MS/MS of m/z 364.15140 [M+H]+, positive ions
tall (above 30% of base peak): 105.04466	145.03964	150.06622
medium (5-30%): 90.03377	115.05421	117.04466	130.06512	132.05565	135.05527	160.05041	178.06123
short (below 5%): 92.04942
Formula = C18H17N7O2
Fragments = 145.03964 C8H5N2O+; 130.06512 C9H8N+; 115.05421 C9H7+; 92.04942 C6H6N+; 90.03377 C6H4N+
Smiles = NC(=O)C1Cc2ccccc2CN1C(=O)c1cccc(-n2nnnc2N)c1
Instrument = Orbitrap ID-X
Collision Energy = 60% (normalized)
